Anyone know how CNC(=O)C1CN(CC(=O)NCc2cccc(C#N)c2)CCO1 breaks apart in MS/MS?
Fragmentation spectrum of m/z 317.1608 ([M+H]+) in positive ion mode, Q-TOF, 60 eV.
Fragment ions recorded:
W 0-5%	68.0508 [C4H6N+]
M 5-30%	86.0609 [C4H8NO+]; 114.0556 [C5H8NO2+]; 157.0984 [C7H13N2O2+]; 116.0501 [C8H6N+]; 96.0448 [C5H6NO+]; 100.0759 [C5H10NO+]
S 30-100%	98.0605 [C5H8NO+]
CCS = 177.3
